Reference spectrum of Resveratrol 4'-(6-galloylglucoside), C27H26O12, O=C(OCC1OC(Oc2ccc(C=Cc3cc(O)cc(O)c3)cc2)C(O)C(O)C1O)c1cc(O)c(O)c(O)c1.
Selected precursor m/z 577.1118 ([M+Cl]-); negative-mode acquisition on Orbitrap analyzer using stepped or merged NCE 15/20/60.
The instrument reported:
125.0239:38[C6H5O3-] 169.0133:100 227.0706:38[C14H11O3-]
